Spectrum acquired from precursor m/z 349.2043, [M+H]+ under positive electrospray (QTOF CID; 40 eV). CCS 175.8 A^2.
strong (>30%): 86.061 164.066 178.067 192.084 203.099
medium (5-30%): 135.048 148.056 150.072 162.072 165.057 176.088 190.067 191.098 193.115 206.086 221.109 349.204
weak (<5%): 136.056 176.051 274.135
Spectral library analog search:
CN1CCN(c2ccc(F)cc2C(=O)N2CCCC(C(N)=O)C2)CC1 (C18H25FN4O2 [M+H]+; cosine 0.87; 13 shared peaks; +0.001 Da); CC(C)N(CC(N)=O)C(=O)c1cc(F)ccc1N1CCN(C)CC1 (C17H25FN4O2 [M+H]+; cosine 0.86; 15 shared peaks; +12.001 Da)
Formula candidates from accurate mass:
C17H32O5S (-0.1 ppm), C19H29N2O2P (+1.0 ppm), C18H25FN4O2 (+2.5 ppm), C10H24N10O4 (-3.4 ppm), C12H27F3N4O4 (-4.1 ppm); 33 CHNOPSFCl formulas within 10 ppm
Molecular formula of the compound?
C18H25FN4O2
Product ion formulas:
221.109 C12H14FN2O+; 203.099 C12H12FN2+; 192.084 C11H11FNO+; 178.067 C10H9FNO+; 164.066 C10H9FO+; 162.072 C10H9FN+; 150.072 C9H9FN+; 86.061 C4H8NO+
Write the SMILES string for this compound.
CN1CCN(c2ccc(F)cc2C(=O)NCCC2CCC(=O)N2)CC1
